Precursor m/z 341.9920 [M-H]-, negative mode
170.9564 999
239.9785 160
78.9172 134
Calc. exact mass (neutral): 342.9990
So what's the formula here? C12H14BrN3O2S
The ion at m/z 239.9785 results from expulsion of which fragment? C4H6OS
Peaks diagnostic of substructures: 78.9172 = bromide
Total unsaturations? 7
What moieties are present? amide; thioether; pyridine; aryl bromide
Give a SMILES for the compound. CCC(=O)N1CSCC1C(=O)Nc1ccc(Br)cn1
MS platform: Bruker timsTOF Pro 2
Energy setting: 40 eV
Collision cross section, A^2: 170.6
